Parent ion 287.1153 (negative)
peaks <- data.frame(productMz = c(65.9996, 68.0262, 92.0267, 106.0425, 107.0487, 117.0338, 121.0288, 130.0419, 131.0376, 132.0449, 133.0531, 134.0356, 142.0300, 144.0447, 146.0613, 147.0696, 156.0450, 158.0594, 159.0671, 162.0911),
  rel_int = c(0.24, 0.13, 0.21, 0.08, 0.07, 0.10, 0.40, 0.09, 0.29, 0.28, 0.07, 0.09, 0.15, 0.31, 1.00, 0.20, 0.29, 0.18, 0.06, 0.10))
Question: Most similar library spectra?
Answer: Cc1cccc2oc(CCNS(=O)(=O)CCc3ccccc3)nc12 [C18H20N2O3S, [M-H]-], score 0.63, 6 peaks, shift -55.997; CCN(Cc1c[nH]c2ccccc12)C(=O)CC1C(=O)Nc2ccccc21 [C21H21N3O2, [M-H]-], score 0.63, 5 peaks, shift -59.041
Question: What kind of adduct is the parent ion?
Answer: [M-H]-
Question: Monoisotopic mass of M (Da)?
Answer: 288.1222
Question: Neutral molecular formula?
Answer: C14H16N4O3
Question: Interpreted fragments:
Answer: 146.0613 C9H8NO-, 144.0447 C9H6NO-, 121.0288 C7H5O2-
Question: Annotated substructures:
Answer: amide, methoxy, benzene ring, morpholine
Question: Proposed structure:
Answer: COc1cccc(C2CN(C(=O)c3c[nH]nn3)CCO2)c1
Question: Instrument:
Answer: Bruker timsTOF Pro 2
Question: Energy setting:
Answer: 60 eV
Question: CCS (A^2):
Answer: 165.3
